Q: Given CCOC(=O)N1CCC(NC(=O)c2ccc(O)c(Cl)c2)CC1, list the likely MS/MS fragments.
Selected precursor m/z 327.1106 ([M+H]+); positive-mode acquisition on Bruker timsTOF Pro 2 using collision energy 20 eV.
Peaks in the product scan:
strong (>30%): 127.087 154.990
medium (5-30%): 128.071 156.103 173.130 281.070 327.112
weak (<5%): 84.081
